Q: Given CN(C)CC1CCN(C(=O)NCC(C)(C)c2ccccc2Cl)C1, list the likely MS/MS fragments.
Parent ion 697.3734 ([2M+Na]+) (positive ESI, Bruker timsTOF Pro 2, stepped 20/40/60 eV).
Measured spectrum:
strong (>30%): 360.181 [C18H28ClN3NaO+]
medium (5-30%): 151.122 [C9H15N2+]
weak (<5%): 152.115 [C6H15N3Na+]
CCS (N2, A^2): 264.1
